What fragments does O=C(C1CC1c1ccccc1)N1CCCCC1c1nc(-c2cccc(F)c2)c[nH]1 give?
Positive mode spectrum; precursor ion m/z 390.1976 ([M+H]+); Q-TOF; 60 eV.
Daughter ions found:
127.0547	100
163.0670	42
117.0704	40
115.0545	33
229.1149	21
84.0810	19
136.0561	16
201.0832	13
175.0676	12
91.0548	11
145.0652	9
213.0831	6
